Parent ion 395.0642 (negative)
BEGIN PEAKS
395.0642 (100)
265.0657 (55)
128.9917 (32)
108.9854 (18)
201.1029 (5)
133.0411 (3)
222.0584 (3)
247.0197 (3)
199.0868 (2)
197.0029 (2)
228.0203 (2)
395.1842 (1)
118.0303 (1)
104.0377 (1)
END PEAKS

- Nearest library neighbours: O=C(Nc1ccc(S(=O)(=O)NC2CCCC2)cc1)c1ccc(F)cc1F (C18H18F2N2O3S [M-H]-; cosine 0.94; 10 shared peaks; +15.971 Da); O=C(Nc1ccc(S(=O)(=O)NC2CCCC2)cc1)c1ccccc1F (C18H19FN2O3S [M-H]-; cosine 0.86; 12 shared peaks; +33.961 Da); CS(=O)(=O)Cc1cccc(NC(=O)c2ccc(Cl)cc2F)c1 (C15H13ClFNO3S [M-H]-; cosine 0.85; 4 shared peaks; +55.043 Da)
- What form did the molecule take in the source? [M-H]-
- Determine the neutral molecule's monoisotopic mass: 396.0711
- Formula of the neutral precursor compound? C18H18ClFN2O3S
- Formula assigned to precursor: C18H17ClFN2O3S-
- Can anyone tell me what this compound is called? 4-chloro-N-[4-(cyclopentylsulfamoyl)phenyl]-2-fluorobenzamide
- Structure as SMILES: O=C(Nc1ccc(S(=O)(=O)NC2CCCC2)cc1)c1ccc(Cl)cc1F
- MS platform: Bruker timsTOF Pro 2
- CE: 20/40/60 eV combined
- Collision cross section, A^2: 196.9
